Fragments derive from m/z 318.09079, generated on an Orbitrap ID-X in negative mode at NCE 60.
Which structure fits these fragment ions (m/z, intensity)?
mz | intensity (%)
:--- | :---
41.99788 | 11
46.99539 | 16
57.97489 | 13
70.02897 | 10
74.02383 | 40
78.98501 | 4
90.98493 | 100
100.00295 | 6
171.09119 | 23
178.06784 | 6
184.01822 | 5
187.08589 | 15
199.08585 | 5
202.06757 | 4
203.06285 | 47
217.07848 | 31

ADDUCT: [M-H]-
FORMULA: C15H17N3O3S
SMILES: N#Cc1cc2c(nc1SCC(=O)NCC(=O)O)CCCCC2
NAME: ({[(3-cyano-6,7,8,9-tetrahydro-5H-cyclohepta[b]pyridin-2-yl)sulfanyl]acetyl}amino)acetic acid
